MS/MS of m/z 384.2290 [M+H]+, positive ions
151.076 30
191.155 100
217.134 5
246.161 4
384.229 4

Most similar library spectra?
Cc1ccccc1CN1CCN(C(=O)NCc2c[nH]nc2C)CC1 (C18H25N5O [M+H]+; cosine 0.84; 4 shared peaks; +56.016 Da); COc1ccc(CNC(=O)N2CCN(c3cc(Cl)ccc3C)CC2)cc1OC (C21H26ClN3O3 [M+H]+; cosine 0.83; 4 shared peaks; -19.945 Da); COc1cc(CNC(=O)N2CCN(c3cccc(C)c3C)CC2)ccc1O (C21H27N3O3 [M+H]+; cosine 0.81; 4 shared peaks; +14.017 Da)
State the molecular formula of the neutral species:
C22H29N3O3
Which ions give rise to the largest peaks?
246.161 C14H20N3O+, 217.134 C13H17N2O+, 191.155 C12H19N2+, 151.076 C9H11O2+
What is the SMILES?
COc1ccc(CNC(=O)N2CCN(c3cccc(C)c3C)CC2)cc1OC
State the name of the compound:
N-[(3,4-dimethoxyphenyl)methyl]-4-(2,3-dimethylphenyl)piperazine-1-carboxamide
Instrument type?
Bruker timsTOF Pro 2
Energy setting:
20 eV
CCS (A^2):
189.4
